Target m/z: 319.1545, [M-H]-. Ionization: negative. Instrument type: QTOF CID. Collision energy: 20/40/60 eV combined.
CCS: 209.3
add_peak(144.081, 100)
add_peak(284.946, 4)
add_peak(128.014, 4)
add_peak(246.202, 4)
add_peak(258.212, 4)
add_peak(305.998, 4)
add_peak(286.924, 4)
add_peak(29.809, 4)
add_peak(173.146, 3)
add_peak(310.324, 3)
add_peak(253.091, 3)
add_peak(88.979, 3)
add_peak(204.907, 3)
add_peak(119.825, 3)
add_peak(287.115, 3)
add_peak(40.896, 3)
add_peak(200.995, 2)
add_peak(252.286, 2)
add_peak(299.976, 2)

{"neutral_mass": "320.1637", "candidate_formulas": "C11H24N6O3S (-4.0 ppm), C19H20N4O (-6.0 ppm), C14H28N2O2S2 (+8.0 ppm); 31 CHNOPSFCl formulas within 10 ppm", "formula": "C19H20N4O", "precursor_ion": "C19H19N4O-", "fragments": "144.081 C10H10N-", "rdbe": "12", "smiles": "CCc1cccc2[nH]c(C(=O)NC3CN(c4ccccn4)C3)cc12", "name": "4-ethyl-N-[1-(pyridin-2-yl)azetidin-3-yl]-1H-indole-2-carboxamide"}
